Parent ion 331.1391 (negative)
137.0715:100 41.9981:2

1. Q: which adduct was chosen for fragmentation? [M-H]-
2. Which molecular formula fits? C14H19F3N4O2
3. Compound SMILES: Cc1c[nH]c(=O)c(CNC(=O)NC2CCN(CC(F)(F)F)C2)c1
4. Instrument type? Orbitrap ID-X
5. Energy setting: 30% (normalized)
